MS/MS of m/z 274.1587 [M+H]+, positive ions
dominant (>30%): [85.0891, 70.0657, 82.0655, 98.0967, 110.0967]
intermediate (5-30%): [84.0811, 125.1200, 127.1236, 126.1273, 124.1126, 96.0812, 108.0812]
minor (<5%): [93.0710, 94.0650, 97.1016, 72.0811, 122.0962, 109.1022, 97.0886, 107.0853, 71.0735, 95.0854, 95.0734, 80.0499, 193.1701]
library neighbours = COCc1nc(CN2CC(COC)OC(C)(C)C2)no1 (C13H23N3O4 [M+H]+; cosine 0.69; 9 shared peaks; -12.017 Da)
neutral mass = 273.1511
candidate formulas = C12H23N3O2S (+1.2 ppm), C7H18F3N7O (-3.9 ppm), C14H24ClNO2 (+6.8 ppm), C14H21F2NO2 (-9.6 ppm); 12 CHNOPSFCl formulas within 10 ppm
formula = C12H23N3O2S
fragments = 110.0967 C7H12N+; 98.0967 C6H12N+; 85.0891 C5H11N+; 82.0655 C5H8N+; 70.0657 C4H8N+
smiles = C1N(S(=O)(=O)CCCC#N)CC(C)(C)NC1(C)C
instrument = Bruker timsTOF Pro 2
collision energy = 40 eV
ccs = 160.9
